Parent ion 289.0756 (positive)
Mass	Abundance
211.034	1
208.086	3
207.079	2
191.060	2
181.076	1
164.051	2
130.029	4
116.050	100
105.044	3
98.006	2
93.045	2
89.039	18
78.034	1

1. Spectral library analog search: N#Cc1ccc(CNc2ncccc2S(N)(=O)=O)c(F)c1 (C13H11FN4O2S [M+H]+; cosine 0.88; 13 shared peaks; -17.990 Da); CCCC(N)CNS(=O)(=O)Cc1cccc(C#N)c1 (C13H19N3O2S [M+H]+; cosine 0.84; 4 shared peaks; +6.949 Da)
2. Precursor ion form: [M+H]+
3. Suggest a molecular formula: C13H12N4O2S
4. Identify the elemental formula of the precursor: C13H13N4O2S+
5. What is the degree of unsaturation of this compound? 10
6. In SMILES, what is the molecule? N#Cc1ccc(CNc2ncccc2S(N)(=O)=O)cc1
7. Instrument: Bruker timsTOF Pro 2
8. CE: 40 eV
9. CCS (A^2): 169.2
